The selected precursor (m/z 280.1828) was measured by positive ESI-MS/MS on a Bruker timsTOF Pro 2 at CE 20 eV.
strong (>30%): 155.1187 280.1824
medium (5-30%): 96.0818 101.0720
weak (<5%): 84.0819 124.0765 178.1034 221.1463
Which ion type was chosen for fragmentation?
[M+H]+
Neutral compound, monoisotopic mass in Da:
279.1747
Molecular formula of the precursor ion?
C15H23FN3O+
Note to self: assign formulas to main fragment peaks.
155.1187 C8H15N2O+; 101.0720 C4H9N2O+; 96.0818 C6H10N+
Seeing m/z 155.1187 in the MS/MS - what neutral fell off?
C7H8FN
Assigned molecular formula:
C15H22FN3O
SMILES:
C1CC(NCc2ccccc2F)CCN1CC(=O)NC
